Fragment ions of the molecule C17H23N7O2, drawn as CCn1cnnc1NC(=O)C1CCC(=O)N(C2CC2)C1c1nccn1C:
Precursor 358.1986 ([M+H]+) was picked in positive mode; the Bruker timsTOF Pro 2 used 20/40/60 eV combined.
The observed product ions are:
+++ [over 30%]:
111.031; 139.062; 163.087; 189.067; 220.145; 246.125; 301.142; 358.199
CCS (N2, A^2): 187.3
